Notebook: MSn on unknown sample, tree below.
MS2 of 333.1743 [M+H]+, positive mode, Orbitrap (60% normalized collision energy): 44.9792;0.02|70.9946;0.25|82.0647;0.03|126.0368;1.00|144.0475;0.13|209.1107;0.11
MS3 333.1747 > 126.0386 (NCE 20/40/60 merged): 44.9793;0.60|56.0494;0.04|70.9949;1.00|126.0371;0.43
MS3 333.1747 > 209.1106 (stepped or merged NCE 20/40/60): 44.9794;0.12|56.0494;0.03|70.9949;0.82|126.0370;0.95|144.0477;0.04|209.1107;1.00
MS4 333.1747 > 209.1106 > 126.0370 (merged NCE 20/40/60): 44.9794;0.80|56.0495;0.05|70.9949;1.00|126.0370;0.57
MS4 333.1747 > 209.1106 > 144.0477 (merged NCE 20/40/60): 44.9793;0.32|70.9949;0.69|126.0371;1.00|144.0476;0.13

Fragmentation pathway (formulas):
C17H25N4OS+ -(C6H8N2O)-> C11H17N2S+ -(C5H9N)-> C6H8NS+
1. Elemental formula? C17H24N4OS
2. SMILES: CCc1nc(CN2CCCCC2c2nnc(C3CCC3)o2)cs1
